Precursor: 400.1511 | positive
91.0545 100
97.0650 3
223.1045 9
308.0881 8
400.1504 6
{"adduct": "[M+H]+", "formula": "C18H23F2N3O3S", "fragments": "308.0881 C11H16F2N3O3S+; 91.0545 C7H7+", "diagnostic_ions": "91.0545 = benzyl/tropylium", "smiles": "O=S(=O)(c1cnn(CC(F)F)c1)N(Cc1ccccc1)CC1CCOCC1", "instrument": "Bruker timsTOF Pro 2", "collision_energy": "20 eV", "ccs": "192.3"}
